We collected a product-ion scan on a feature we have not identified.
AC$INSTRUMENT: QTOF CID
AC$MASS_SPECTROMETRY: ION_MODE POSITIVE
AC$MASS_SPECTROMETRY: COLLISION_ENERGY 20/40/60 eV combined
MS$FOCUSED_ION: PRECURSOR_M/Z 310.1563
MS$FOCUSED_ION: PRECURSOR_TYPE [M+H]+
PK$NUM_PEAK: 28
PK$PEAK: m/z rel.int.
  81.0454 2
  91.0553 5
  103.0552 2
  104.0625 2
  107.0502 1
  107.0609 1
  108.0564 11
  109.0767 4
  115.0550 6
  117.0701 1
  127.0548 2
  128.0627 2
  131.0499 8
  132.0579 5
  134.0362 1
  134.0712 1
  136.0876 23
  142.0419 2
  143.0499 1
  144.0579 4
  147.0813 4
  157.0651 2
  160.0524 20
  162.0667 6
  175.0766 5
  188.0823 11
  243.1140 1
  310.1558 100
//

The [M+H]+ assignment implies a neutral mass of 310.1563 - 1.0073 = 309.1490 Da.
Of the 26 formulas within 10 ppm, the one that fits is C18H19N3O2 (+4.2 ppm, RDBE 11).
Annotated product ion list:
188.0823 C10H10N3O+, loss of C8H10O
162.0667 C8H8N3O+, loss of C10H12O
160.0524 C8H6N3O+, loss of C10H14O
136.0876 C7H10N3+, loss of C11H10O2
132.0579 C7H6N3+, loss of C11H14O2
131.0499 C9H7O+, loss of C9H13N3O
115.0550 C9H7+, loss of C9H13N3O2
108.0564 C5H6N3+, loss of C13H14O2
91.0553 C7H7+, loss of C11H13N3O2; benzyl/tropylium
The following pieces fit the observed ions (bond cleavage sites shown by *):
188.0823 *CC(*)C(=O)Nc1cnc(C2CC2)nc1
162.0667 *C(=O)Nc1cnc(C2CC2)nc1
160.0524 *C(=O)Nc1cnc(C2CC2)nc1
136.0876 *Nc1cnc(C2CC2)nc1
So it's COc1cccc(C2CC2C(=O)Nc2cnc(C3CC3)nc2)c1, which fits C18H19N3O2.
